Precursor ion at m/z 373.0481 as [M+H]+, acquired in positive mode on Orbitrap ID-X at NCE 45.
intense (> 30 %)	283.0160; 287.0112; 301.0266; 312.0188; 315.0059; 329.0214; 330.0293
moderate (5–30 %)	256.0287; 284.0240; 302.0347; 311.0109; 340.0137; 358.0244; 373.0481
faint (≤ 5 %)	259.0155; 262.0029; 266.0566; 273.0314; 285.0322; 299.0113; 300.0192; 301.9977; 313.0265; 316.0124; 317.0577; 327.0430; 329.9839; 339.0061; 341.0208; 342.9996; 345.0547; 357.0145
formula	C19H13ClO6
class	1-benzopyrans
np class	Polyketides > Xanthones
name	Austocystin A
smiles	COc1c2c(cc3oc4ccc(Cl)c(OC)c4c(=O)c13)OC1OC=CC21
reported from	Aspergillus ustus
